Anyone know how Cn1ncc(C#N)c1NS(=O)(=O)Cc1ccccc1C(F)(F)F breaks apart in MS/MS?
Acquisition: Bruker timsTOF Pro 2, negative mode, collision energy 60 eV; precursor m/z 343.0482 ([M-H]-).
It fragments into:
Product m/z rel_int
77.015      120
90.010      261
91.018      53
91.031      43
92.026      602
106.028     63
119.036     999
CCS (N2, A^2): 165.8
